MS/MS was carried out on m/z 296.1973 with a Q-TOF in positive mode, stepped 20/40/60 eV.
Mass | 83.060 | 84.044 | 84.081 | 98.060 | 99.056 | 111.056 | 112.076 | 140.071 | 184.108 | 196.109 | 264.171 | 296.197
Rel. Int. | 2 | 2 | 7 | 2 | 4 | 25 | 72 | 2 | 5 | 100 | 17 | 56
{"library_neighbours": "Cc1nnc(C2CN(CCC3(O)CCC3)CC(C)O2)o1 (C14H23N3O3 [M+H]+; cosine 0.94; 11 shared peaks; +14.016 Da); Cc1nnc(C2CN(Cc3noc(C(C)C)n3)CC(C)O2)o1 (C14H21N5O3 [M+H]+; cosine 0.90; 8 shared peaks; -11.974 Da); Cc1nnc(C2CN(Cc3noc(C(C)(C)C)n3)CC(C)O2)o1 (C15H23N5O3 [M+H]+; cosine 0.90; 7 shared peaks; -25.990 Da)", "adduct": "[M+H]+", "neutral_mass": "295.1896", "formula": "C15H25N3O3", "precursor_ion": "C15H26N3O3+", "fragments": "196.109 C9H14N3O2+; 112.076 C6H10NO+; 111.056 C5H7N2O+", "rdbe": "5", "smiles": "COC1(CCN2CC(C)OC(c3nnc(C)o3)C2)CCC1", "name": "(2R,6R)-4-[2-(1-methoxycyclobutyl)ethyl]-2-methyl-6-(5-methyl-1,3,4-oxadiazol-2-yl)morpholine"}
